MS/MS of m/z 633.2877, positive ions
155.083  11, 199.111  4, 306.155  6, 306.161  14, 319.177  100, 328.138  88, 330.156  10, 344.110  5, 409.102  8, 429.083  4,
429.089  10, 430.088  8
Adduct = [2M+Na]+
Formula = C14H19N5O3
Rdbe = 8
Smiles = CNC(=O)C1CC(=O)N(C2CN(C(=O)c3ccnn3C)C2)C1
Instrument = Bruker timsTOF Pro 2
Collision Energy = 20/40/60 eV combined
Ccs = 230.3
